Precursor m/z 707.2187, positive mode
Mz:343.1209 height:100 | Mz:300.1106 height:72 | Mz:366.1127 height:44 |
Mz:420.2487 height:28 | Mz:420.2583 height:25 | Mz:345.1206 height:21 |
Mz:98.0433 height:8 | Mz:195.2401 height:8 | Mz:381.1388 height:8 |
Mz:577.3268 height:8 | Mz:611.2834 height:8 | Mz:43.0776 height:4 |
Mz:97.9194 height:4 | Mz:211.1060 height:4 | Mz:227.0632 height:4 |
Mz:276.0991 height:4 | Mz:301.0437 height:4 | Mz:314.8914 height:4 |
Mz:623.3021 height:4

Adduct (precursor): [2M+Na]+
Deduce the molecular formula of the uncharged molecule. C17H18N4O2S
Functional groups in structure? amide, benzene ring, thiazole
Assigned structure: Cc1ccc(Cc2nc(C(=O)NC(C)(C)c3ncon3)cs2)cc1
Which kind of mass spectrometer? Bruker timsTOF Pro 2
Energy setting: 20 eV
Collision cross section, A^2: 247.3
